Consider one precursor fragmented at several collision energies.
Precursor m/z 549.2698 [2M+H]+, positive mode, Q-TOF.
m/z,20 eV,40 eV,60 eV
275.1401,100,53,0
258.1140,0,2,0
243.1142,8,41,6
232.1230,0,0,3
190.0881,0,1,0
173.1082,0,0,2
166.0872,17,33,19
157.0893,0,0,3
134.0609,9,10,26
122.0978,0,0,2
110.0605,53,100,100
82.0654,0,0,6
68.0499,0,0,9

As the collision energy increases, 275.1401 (C15H19N2O3+) gives way to 110.0605 (C6H8NO+) as the dominant ion.
Q: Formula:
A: C15H18N2O3
Q: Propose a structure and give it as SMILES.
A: Cc1noc(C)c1CNc1ccc(C(=O)OC)cc1C
